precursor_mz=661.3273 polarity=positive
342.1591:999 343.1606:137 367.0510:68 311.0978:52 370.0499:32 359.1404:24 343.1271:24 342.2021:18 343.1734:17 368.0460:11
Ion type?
[2M+Na]+
Formula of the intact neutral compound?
C17H22FN3O2
Main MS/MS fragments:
342.1591 C17H22FN3NaO2+
MS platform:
Bruker timsTOF Pro 2
Collision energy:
40 eV
CCS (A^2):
243.0
